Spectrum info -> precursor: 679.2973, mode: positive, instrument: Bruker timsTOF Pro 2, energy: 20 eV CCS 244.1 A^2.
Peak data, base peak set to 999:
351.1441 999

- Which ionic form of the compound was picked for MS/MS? [2M+Na]+
- Exact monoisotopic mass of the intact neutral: 328.1535
- Write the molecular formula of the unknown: C17H20N4O3
